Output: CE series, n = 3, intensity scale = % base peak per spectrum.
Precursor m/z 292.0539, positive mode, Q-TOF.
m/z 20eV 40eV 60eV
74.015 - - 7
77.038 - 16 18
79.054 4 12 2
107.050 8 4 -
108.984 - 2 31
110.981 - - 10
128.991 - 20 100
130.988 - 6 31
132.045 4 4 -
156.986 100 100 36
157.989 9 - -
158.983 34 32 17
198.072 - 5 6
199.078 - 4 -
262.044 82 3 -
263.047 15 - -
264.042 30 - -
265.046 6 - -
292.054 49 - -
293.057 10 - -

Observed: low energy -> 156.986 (C7H3ClFO+) base peak; high energy -> 128.991 (C6H3ClF+) base peak.
{"adduct": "[M+H-H2O]+", "fragments": "262.044 C14H10ClFNO+, 156.986 C7H3ClFO+, 128.991 C6H3ClF+, 108.984 C6H2Cl+, 79.054 C6H7+, 77.038 C6H5+", "formula": "C15H13ClFNO3", "smiles": "COc1ccc(NC(=O)c2cccc(Cl)c2F)cc1CO"}
